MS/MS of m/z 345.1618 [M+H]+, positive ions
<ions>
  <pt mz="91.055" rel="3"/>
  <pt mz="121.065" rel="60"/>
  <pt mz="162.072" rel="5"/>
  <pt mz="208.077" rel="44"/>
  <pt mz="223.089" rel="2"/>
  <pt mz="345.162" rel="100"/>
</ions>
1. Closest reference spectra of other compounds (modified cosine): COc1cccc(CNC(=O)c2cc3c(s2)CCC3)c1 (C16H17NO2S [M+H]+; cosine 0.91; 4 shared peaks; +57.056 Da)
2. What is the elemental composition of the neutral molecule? C19H21FN2O3
3. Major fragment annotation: 208.077 C11H11FNO2+, 162.072 C10H9FN+, 91.055 C7H7+
4. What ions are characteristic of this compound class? 91.055 = benzyl/tropylium
5. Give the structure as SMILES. COc1ccccc1CNC(=O)c1cc(F)ccc1N1CCOCC1
6. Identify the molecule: 5-fluoro-N-[(2-methoxyphenyl)methyl]-2-(morpholin-4-yl)benzamide
7. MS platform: Bruker timsTOF Pro 2
8. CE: 20 eV
9. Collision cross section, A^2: 180.7
